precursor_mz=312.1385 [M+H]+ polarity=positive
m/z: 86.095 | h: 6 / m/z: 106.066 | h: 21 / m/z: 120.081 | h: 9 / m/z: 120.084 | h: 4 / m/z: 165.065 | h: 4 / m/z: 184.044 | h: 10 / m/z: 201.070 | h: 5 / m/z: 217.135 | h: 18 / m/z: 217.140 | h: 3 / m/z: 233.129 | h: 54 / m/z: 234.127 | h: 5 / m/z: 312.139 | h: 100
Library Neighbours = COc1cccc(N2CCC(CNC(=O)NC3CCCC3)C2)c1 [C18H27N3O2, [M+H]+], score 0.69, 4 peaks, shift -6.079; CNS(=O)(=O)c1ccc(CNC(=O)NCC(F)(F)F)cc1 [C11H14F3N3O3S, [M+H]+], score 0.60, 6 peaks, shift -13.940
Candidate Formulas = C14H21N3O3S (+2.8 ppm), C9H19F2N7OS (-8.9 ppm), C11H17N7O4 (-9.6 ppm), C14H18FN3O4 (+9.9 ppm); 33 CHNOPSFCl formulas within 10 ppm
Formula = C14H21N3O3S
Fragments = 217.135 C13H17N2O+; 201.070 C8H13N2O2S+; 184.044 C8H10NO2S+; 106.066 C7H8N+; 86.095 C5H12N+
Rdbe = 6
Smiles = CNS(=O)(=O)c1ccc(CNC(=O)NCC2CCC2)cc1
Name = 3-(cyclobutylmethyl)-1-{[4-(methylsulfamoyl)phenyl]methyl}urea
Instrument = Bruker timsTOF Pro 2
Collision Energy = 20 eV
Ccs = 176.0
